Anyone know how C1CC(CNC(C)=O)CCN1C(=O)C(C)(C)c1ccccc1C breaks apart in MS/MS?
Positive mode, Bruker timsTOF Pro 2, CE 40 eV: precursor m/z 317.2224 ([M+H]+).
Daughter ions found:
# + ≤ 5 %
140.107 [C8H14NO+]	103.055	197.165 [C11H21N2O+]	96.081 [C6H10N+]
# ++ 5–30 %
98.097 [C6H12N+]	157.134 [C8H17N2O+]	93.071 [C7H9+]
# +++ > 30 %
133.102 [C10H13+]	105.070
Collision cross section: 172.9
